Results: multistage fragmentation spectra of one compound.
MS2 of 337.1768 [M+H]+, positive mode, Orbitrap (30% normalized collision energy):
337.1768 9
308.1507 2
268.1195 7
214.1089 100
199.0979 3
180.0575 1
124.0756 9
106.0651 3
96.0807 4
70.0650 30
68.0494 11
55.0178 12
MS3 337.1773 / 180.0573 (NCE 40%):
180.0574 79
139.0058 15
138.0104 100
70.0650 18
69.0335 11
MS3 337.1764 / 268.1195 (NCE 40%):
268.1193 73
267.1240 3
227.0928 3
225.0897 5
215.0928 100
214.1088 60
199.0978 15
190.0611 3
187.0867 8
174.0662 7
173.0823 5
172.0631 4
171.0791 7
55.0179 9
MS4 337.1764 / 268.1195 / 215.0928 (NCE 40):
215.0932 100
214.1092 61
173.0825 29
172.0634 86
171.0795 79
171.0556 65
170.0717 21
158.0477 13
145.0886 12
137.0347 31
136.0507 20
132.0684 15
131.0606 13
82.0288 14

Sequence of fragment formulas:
C18H21N6O+, minus C4H7N gives C14H14N5O+, minus C3H3N gives C11H11N4O+
Q: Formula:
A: C18H20N6O
Q: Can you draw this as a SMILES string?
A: Cc1cc(C)n(-c2ccc(-c3noc(C4CC45CCNC5)n3)cn2)n1
